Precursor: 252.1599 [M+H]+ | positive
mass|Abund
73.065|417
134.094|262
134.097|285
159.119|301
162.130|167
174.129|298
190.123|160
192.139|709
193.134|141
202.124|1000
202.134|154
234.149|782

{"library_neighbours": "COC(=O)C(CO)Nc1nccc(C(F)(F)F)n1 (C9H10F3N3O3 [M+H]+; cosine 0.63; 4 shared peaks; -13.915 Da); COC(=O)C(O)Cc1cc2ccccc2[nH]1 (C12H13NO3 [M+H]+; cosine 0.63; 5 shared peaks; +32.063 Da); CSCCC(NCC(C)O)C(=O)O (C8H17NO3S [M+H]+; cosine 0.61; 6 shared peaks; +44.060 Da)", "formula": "C14H21NO3", "fragments": "234.149 C14H20NO2+, 202.124 C13H16NO+, 192.139 C12H18NO+", "smiles": "COC(C)(C)C(=O)Nc1cc(CO)c(C)cc1C", "instrument": "Bruker timsTOF Pro 2", "collision_energy": "20 eV", "ccs": "159.9"}
